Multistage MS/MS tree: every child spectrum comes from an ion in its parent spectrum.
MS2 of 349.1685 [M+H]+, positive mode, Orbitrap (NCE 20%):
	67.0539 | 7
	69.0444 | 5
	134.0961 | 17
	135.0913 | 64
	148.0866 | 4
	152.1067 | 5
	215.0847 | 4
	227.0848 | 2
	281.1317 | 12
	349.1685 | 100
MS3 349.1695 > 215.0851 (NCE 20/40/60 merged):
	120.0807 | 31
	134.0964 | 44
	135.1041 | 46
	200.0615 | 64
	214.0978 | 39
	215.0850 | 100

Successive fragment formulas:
C17H25N4O2S+ -(C8H10N2)-> C9H15N2O2S+
formula: C17H24N4O2S
smiles: Cc1ccc(S(=O)(=O)NC2CC(Cn3cccn3)C2)cc1N(C)C
